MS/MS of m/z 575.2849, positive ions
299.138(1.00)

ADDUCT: [2M+Na]+
NEUTRAL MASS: 276.1474
FORMULA: C15H20N2O3
RDBE: 7
INSTRUMENT: Bruker timsTOF Pro 2
COLLISION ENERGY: 20 eV
CCS: 253.8
